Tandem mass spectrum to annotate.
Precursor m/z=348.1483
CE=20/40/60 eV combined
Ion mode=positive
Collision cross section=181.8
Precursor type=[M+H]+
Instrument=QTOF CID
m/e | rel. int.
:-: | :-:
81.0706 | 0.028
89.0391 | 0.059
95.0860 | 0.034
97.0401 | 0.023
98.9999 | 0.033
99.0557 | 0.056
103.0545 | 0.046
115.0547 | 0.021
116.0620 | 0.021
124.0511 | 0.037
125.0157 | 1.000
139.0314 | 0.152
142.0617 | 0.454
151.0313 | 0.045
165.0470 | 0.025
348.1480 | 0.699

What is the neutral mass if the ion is [M+H]+? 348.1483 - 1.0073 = 347.1410 Da.
Mass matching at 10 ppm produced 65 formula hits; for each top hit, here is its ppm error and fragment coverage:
C14H23FN3O4P 0.0 ppm, 100%
C13H19F2N5O4 +1.5 ppm, 100%
C18H22ClN3O2 +2.8 ppm, 100%
C17H22N3O3P +3.3 ppm, 100%
In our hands C18H22ClN3O2 and C13H19F2N5O4 covered the product ions equally; we went with C18H22ClN3O2 (+2.8 ppm, RDBE 9).
Fragment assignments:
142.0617 C5H8N3O2+, loss of C13H15Cl
139.0314 C8H8Cl+, loss of C10H15N3O2
125.0157 C7H6Cl+, loss of C11H17N3O2; chlorobenzyl
99.0557 C4H7N2O+, loss of C14H16ClNO
89.0391 C7H5+, loss of C11H18ClN3O2
So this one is N-{[1-(2-chlorophenyl)cyclohexyl]methyl}-2-(5-methyl-1,3,4-oxadiazol-2-yl)acetamide, C18H22ClN3O2, with SMILES Cc1nnc(CC(=O)NCC2(c3ccccc3Cl)CCCCC2)o1.
